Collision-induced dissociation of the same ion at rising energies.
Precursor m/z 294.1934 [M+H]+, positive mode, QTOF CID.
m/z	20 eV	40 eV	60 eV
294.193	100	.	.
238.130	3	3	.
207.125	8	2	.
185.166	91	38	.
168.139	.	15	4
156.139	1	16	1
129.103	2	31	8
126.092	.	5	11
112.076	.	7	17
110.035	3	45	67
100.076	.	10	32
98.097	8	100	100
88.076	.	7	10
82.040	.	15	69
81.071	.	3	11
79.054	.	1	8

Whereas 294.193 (C14H24N5O2+) is the most intense fragment under gentle conditions, 98.097 (C6H12N+) prevails under harsh ones.
Formula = C14H23N5O2
Smiles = CCC1CN(C(=O)Cc2nc[nH]n2)CC1N1CCOCC1
